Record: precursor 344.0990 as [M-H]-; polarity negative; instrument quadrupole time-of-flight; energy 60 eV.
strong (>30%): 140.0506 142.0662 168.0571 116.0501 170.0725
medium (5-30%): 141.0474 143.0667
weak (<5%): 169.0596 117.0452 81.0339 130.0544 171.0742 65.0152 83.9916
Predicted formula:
C16H16FN5OS
Structure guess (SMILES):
CC(NC(=O)Nc1ccnn1Cc1ccccc1F)c1nccs1
Proposed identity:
3-{1-[(2-fluorophenyl)methyl]-1H-pyrazol-5-yl}-1-[1-(1,3-thiazol-2-yl)ethyl]urea
